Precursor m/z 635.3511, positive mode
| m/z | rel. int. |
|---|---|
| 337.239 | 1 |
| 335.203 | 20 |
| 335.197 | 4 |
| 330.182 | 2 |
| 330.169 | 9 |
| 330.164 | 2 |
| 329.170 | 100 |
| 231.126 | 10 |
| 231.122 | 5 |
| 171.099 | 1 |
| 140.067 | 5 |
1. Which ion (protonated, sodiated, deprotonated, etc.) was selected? [2M+Na]+
2. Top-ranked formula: C14H22N6O2
3. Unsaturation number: 7
4. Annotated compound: 1-[(1-ethyl-1H-1,2,4-triazol-5-yl)methyl]-3-[(3-methyl-1,2,4-oxadiazol-5-yl)methyl]piperidin-3-ol
5. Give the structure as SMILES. CCn1ncnc1CN1CCCC(O)(Cc2nc(C)no2)C1
6. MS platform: Bruker timsTOF Pro 2
7. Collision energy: 40 eV
8. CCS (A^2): 237.9
